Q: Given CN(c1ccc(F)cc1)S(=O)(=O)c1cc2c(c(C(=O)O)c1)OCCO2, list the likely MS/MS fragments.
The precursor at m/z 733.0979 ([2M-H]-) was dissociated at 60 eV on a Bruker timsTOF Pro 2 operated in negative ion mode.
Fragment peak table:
intense [above 30% of base peak]: 124.0568 [C7H7FN-] / 188.0189 [C7H7FNO2S-]
moderate [5-30%]: 322.0554 [C15H13FNO4S-]
